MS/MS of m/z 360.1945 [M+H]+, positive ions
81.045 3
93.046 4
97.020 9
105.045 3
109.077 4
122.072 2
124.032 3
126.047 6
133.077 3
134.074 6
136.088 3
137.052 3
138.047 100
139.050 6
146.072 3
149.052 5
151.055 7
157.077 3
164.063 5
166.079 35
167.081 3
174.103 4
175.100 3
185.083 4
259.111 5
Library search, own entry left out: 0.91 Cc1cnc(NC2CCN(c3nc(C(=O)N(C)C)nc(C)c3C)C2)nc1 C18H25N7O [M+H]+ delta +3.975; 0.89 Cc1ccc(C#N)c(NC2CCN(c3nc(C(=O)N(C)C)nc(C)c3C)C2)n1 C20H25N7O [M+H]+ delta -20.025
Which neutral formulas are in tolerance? C19H25F4NO (0.0 ppm), C17H22FN7O (+0.7 ppm), C12H31ClN5O3P (+5.3 ppm), C15H29F3NO3P (+9.8 ppm), C14H26ClN7O2 (+9.9 ppm); 51 CHNOPSFCl formulas within 10 ppm
Provide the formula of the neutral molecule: C17H22FN7O
Give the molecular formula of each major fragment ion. 259.111 C12H12FN6+; 166.079 C8H9FN3+; 164.063 C8H7FN3+; 149.052 C8H6FN2+; 138.047 C6H5FN3+; 126.047 C5H5FN3+; 124.032 C5H3FN3+; 97.020 C4H2FN2+
Product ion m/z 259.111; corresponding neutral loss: C5H11NO
Can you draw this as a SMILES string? n1c(C(=O)N(C)C)nc(C)c(C)c1N1CCC(Nc2ncc(F)cn2)C1
Best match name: 4-[(3R)-3-[(5-fluoropyrimidin-2-yl)amino]pyrrolidin-1-yl]-N,N,5,6-tetramethylpyrimidine-2-carboxamide
MS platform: Bruker timsTOF Pro 2
Which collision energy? 60 eV
CCS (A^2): 187.1
